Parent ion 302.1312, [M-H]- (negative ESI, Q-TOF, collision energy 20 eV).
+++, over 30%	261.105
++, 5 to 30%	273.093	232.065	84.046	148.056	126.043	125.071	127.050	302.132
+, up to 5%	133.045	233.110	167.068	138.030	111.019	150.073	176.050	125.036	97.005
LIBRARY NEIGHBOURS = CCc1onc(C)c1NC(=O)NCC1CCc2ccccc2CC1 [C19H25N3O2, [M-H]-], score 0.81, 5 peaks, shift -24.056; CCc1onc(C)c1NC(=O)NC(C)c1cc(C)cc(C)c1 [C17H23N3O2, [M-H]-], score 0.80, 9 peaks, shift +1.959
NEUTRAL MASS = 303.1383
FORMULA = C16H18FN3O2
FRAGMENTS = 273.093 C14H12FN3O2-; 261.105 C14H14FN2O2-; 232.065 C12H9FN2O2-; 148.056 C9H7FN-; 84.046 C4H6NO-
NEUTRAL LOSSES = C2H3N (acetonitrile) to 261.105
SMILES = CCc1onc(C)c1NC(=O)NC1CCc2cc(F)ccc21
NAME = 3-(5-ethyl-3-methyl-1,2-oxazol-4-yl)-1-(5-fluoro-2,3-dihydro-1H-inden-1-yl)urea
